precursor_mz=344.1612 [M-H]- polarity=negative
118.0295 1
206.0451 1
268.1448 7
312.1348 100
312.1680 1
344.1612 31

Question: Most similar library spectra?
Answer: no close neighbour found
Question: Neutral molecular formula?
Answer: C18H23N3O4
Question: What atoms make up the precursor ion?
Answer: C18H22N3O4-
Question: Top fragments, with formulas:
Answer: 312.1348 C17H18N3O3-, 268.1448 C16H18N3O-
Question: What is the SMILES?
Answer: CCC(CC)n1nccc1C(=O)NC(C(=O)OC)c1cccc(O)c1
Question: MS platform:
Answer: Orbitrap ID-X
Question: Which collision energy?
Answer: NCE 20%
